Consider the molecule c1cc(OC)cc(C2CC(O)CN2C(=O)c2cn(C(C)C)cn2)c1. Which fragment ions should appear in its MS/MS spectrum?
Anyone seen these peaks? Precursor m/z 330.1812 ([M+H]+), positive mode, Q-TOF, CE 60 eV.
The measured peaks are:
    95.024   100 = C4H3N2O+
    137.072   15 = C7H9N2O+
    144.058   6
    127.055   3 = C10H7+
